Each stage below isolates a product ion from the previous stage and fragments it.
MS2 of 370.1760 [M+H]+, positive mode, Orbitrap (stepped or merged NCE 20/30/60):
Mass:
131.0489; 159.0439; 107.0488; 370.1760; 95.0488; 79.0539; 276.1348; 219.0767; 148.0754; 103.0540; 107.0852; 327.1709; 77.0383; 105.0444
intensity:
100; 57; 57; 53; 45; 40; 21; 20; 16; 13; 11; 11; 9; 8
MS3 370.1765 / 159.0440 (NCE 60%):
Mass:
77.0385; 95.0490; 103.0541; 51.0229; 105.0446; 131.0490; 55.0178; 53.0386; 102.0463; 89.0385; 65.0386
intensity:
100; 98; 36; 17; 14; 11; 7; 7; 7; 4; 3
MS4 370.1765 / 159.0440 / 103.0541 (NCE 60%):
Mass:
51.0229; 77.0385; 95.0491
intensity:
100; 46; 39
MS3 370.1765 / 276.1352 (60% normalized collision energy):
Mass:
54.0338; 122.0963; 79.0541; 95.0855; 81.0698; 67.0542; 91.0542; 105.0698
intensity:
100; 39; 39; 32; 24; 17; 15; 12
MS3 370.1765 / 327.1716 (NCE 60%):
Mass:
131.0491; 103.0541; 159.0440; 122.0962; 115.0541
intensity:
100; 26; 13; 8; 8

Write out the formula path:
C20H24N3O4+, minus C10H17N3O2 gives C10H7O2+, minus C2O2 gives C8H7+
C20H24N3O4+, minus C6H6O gives C14H18N3O3+
C20H24N3O4+, minus CHNO gives C19H23N2O3+
Formula: C20H23N3O4
Smiles: C(CCN1C(=O)NC2(CCOc3ccccc32)C1=O)C1(C#N)CCOCC1
